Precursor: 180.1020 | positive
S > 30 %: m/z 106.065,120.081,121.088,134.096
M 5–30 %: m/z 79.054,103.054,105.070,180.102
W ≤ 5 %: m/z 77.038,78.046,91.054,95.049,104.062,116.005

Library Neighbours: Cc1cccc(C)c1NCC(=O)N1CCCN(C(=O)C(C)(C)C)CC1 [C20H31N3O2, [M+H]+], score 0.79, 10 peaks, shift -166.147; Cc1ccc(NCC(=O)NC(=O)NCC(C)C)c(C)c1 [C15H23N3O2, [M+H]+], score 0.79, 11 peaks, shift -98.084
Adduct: [M+H]+
Candidate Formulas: C10H13NO2 (+0.5 ppm)
Formula: C10H13NO2
Fragments: 134.096 C9H12N+, 121.088 C8H11N+, 106.065 C7H8N+
Neutral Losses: CH2O2 (formic acid (or H2O + CO)) to 134.096
Smiles: Cc1cccc(C)c1NCC(=O)O
Instrument: Orbitrap ID-X
Collision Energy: merged NCE 20/30/60
